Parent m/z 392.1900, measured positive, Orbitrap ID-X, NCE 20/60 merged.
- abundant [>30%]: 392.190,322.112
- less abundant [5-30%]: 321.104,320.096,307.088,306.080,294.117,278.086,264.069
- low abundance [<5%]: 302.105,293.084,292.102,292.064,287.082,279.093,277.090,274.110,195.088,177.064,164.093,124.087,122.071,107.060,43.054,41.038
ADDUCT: [M+H]+
FORMULA: C19H23F2N5O2
CLASS: Organoheterocyclic compounds / Pteridines and derivatives
SMILES: CC(C)CCN1c2nc(Nc3cc(F)c(O)c(F)c3)ncc2N(C)C(=O)C1C
NAME: BI-D1870
